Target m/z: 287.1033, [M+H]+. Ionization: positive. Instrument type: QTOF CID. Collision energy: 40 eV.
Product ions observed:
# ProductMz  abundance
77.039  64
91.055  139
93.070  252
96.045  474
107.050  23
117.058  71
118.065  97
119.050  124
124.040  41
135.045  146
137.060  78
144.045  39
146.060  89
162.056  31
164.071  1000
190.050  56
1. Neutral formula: C15H14N2O4
2. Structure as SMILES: c1(CC(=O)N2Cc3ccc(C(=O)O)cc3C2)cc(C)on1
